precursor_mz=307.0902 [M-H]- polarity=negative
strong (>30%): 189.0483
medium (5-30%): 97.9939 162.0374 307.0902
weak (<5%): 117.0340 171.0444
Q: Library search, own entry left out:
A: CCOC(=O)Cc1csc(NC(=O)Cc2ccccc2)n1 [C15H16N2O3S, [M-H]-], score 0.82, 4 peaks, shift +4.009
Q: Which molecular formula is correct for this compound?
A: C18H16N2OS
Q: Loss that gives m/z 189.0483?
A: C8H6O
Q: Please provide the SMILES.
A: O=C(Cc1ccccc1)Nc1ncc(Cc2ccccc2)s1
Q: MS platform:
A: Orbitrap ID-X
Q: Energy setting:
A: 30% (normalized)
